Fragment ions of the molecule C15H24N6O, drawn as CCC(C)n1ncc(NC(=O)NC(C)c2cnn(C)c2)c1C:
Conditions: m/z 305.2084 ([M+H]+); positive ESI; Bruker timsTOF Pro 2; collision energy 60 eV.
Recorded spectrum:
m/z 67.043 intensidad 0.04; m/z 68.050 intensidad 0.06; m/z 69.046 intensidad 0.06; m/z 70.030 intensidad 0.03; m/z 80.050 intensidad 0.04
m/z 81.045 intensidad 0.41; m/z 82.053 intensidad 0.16; m/z 82.066 intensidad 0.10; m/z 83.061 intensidad 0.11; m/z 94.053 intensidad 0.04
m/z 96.056 intensidad 0.09; m/z 97.040 intensidad 0.07; m/z 98.071 intensidad 0.02; m/z 107.025 intensidad 0.08; m/z 109.077 intensidad 1.00
m/z 124.051 intensidad 0.93
Ion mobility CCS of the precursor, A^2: 178.7
